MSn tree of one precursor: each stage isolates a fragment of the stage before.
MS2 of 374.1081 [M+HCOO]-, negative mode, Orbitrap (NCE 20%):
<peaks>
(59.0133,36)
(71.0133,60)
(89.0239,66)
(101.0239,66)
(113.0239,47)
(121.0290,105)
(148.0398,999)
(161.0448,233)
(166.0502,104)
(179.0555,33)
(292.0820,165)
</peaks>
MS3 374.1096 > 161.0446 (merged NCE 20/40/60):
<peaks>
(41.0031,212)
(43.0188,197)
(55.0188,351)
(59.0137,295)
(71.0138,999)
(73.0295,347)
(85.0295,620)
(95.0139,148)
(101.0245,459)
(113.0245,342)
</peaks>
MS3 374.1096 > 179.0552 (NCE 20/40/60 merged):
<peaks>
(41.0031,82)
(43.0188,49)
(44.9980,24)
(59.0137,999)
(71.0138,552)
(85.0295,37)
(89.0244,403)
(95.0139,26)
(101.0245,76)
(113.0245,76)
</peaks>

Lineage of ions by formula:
C15H20NO10- -(C9H11NO5)-> C6H9O5-
C15H20NO10- -(C9H9NO4)-> C6H11O6-
FORMULA: C14H19NO8
CLASS: Organic oxygen compounds > Organooxygen compounds
SMILES: N#CC=C1C=CC(O)C(O)C1OC1OC(CO)C(O)C(O)C1O
NAME: Lithospermoside
REPORTED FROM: Semiaquilegia adoxoides, Purshia mexicana, Tylosema fassoglense, among others
